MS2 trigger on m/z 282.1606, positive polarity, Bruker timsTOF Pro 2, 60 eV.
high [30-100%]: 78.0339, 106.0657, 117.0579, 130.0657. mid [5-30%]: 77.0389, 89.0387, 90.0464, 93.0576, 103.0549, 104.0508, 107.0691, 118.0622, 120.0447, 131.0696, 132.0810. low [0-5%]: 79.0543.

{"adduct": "[M+H]+", "formula": "C17H19N3O", "smiles": "O=C(NCCc1ccccn1)C1(c2ccncc2)CCC1", "name": "N-[2-(pyridin-2-yl)ethyl]-1-(pyridin-4-yl)cyclobutane-1-carboxamide"}
